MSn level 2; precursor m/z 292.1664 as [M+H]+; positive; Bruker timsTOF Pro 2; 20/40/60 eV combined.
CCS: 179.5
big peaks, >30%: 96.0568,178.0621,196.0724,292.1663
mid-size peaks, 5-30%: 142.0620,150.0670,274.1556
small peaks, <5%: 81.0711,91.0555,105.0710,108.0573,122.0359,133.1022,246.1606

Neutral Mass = 291.1583
Precursor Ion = C15H22N3O3+
Fragments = 196.0724 C8H10N3O3+; 178.0621 C8H8N3O2+; 96.0568 C4H6N3+
Formula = C15H21N3O3
Rdbe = 7
Groups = carboxylic acid, amide, pyrazole
Smiles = O=C(O)Cn1ccc(NC(=O)C2CC2C2CCCCC2)n1
